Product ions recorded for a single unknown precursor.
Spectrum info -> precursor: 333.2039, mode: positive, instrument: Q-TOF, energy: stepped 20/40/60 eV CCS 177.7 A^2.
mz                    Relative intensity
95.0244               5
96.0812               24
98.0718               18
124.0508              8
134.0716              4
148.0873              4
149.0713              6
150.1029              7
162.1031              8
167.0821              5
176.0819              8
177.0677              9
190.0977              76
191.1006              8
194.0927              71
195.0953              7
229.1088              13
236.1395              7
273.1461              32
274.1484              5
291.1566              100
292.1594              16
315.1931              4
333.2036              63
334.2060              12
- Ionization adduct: [M+H]+
- What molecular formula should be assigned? C16H24N6O2
- SMILES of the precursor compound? CC(C)Oc1cc(N2CCCC(O)(Cc3nncn3C)C2)ncn1
